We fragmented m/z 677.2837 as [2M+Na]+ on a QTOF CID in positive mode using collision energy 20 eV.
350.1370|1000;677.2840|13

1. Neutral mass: 327.1471
2. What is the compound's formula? C19H21NO4
3. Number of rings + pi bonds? 10
